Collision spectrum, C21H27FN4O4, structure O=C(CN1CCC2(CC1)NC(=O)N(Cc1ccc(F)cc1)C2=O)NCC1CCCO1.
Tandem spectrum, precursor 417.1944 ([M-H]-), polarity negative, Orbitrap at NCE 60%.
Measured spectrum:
mz;relative abundance
41.998;999
58.029;162
73.040;56
81.045;75
139.087;124
142.086;55
157.097;144
169.097;63
219.056;50
223.144;135
229.077;133
231.093;127
232.064;45
260.083;165
288.114;166
290.130;36
